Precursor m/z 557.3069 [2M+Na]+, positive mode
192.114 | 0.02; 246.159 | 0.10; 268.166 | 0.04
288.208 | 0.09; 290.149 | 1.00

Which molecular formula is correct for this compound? C13H21N3O3
Substructures: lactam
What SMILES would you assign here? CCCc1nn(C2CCCN(C(C)C)C2=O)c(=O)o1
Name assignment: 3-(2-oxo-5-propyl-2,3-dihydro-1,3,4-oxadiazol-3-yl)-1-(propan-2-yl)piperidin-2-one
Instrument: Bruker timsTOF Pro 2
Collision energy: 20/40/60 eV combined
Collision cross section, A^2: 238.9
